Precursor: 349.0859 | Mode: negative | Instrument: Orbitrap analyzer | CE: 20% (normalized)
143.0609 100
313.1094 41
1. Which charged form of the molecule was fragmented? [M+Cl]-
2. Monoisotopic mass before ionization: 314.1168
3. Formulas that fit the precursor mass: C11H15F5N4O (-0.3 ppm), C9H12F2N10O (+0.4 ppm), C19H14N4O (-0.8 ppm), C16H15FN4O2 (-4.5 ppm), C10H23ClN4O3S (-4.6 ppm); 25 CHNOPSFCl formulas within 5 ppm
4. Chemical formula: C19H14N4O
5. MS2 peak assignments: 313.1094 C19H13N4O-; 143.0609 C9H7N2-
6. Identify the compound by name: 1,3-Di-6-quinolylurea
7. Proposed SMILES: O=C(Nc1ccc2ncccc2c1)Nc1ccc2ncccc2c1
